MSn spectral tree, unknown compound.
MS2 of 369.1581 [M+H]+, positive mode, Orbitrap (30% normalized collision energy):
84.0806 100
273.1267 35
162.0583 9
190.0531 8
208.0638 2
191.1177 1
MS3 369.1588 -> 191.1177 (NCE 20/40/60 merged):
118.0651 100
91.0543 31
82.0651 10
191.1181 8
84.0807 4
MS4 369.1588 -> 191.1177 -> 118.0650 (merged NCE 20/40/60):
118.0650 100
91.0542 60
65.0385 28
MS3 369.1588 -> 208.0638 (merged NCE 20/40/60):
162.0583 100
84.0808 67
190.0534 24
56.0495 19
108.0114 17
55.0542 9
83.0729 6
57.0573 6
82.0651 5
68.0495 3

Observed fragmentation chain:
C16H25N4O4S+ -(C5H10N2O3S)-> C11H15N2O+ -(C3H7NO)-> C8H8N+
{"formula": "C16H24N4O4S", "smiles": "CS(=O)(=O)N1CCC(C(=O)N2CCCC(Oc3cnccn3)C2)CC1"}
